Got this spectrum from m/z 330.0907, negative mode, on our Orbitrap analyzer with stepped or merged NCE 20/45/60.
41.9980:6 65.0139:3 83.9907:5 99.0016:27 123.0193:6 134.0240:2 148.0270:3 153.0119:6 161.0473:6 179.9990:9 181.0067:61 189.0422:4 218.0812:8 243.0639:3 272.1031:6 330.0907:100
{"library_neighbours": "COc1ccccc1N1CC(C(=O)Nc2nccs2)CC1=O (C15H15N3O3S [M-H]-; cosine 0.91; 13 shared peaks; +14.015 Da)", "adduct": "[M-H]-", "formula": "C16H17N3O3S", "diagnostic_ions": "41.9980 = cyanate", "rdbe": "10", "name": "1-(4-ethoxyphenyl)-5-oxo-N-(1,3-thiazol-2-yl)pyrrolidine-3-carboxamide", "smiles": "n1ccsc1NC(=O)C1CC(=O)N(c2ccc(OCC)cc2)C1"}
